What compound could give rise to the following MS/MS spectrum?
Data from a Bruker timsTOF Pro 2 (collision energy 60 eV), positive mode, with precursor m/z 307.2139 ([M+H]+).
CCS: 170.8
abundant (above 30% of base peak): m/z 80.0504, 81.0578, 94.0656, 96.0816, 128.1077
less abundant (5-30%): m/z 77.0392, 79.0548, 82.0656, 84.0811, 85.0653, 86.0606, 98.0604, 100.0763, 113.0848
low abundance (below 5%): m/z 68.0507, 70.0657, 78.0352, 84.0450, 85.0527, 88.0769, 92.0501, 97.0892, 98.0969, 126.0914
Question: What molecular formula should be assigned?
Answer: C16H26N4O2
Question: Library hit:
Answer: 2-({[(2S,4S)-4-methoxy-1-methylpyrrolidin-2-yl]methyl}(methyl)amino)-N-[(pyridin-3-yl)methyl]acetamide
Question: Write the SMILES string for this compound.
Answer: COC1CC(CN(C)CC(=O)NCc2cccnc2)N(C)C1
